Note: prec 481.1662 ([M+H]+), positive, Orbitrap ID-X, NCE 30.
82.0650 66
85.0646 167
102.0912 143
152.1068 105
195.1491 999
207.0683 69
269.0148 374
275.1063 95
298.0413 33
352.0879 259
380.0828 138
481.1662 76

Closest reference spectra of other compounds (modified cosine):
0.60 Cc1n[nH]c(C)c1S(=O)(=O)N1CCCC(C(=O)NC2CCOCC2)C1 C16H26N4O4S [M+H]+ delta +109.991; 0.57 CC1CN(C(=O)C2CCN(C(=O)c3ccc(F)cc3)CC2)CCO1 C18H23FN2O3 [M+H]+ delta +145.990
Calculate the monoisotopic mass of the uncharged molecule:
480.1598
Candidate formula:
C22H29ClN4O4S
What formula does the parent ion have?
C22H30ClN4O4S+
Exercise: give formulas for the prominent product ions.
380.0828 C17H19ClN3O3S+, 352.0879 C16H19ClN3O2S+, 275.1063 C11H19N2O4S+, 269.0148 C11H10ClN2O2S+, 195.1491 C11H19N2O+, 152.1068 C9H14NO+, 102.0912 C5H12NO+, 85.0646 C5H9O+
So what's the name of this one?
1-{[1-(4-CHLOROPHENYL)-3,5-DIMETHYL-1H-PYRAZOL-4-YL]SULFONYL}-N-[(OXOLAN-2-YL)METHYL]PIPERIDINE-4-CARBOXAMIDE
Report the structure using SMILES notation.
Cc1nn(-c2ccc(Cl)cc2)c(C)c1S(=O)(=O)N1CCC(C(=O)NCC2CCCO2)CC1
